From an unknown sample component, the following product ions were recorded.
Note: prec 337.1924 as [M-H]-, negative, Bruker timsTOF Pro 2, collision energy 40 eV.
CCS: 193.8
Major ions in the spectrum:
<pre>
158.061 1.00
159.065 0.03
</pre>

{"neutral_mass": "338.1994", "formula": "C21H26N2O2", "rdbe": "10", "smiles": "O=C(Cc1cc2ccccc2c(=O)[nH]1)NC1CCCCC12CCCC2"}
